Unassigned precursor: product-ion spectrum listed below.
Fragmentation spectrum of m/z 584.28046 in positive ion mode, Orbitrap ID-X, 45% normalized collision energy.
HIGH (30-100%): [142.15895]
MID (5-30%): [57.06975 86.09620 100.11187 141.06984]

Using [M+H]+, the arithmetic 584.28046 - 1.0073 gives 583.2732 Da for M.
Accurate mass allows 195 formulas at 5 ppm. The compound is C33H43Cl2N3O2 (-0.1 ppm, 13 rings plus double bonds).
Subformula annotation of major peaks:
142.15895 C9H20N+, loss of C24H24Cl2N2O2
141.06984 C11H9+, loss of C22H35Cl2N3O2
100.11187 C6H14N+, loss of C27H30Cl2N2O2
86.09620 C5H12N+, loss of C28H32Cl2N2O2
57.06975 C4H9+, loss of C29H35Cl2N3O2; butyl cation
The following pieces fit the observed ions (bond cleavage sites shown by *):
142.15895 *CN(CC(C)C)CC(C)C
141.06984 *Cc1ccc2ccccc2c1
Our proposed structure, N1(C(=O)CN(CC(C)C)CC(C)C)CCN(CC(OCc2ccc3ccccc3c2)c2ccc(Cl)cc2Cl)CC1, matches the formula C33H43Cl2N3O2.
No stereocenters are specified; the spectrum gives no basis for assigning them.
